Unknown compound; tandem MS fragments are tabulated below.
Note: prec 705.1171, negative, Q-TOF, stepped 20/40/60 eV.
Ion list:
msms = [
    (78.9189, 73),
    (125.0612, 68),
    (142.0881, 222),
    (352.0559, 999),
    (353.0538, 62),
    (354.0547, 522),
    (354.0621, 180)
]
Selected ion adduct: [2M-H]-. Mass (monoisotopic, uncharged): 353.0627. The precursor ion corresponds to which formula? C32H39Br2N2O6-. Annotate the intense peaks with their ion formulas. 352.0559 C16H19BrNO3-, 142.0881 C7H12NO2-, 125.0612 C7H9O2-, 78.9189 Br-. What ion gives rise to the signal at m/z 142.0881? C7H12NO2-. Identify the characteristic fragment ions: 78.9189 = bromide. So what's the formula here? C16H20BrNO3. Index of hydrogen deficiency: 7. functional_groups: carboxylic acid; amide; benzene ring; aryl bromide. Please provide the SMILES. Cc1ccc(CC(=O)NC2CCC(C(=O)O)CC2)cc1Br. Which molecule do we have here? 4-[2-(3-bromo-4-methylphenyl)acetamido]cyclohexane-1-carboxylic acid.
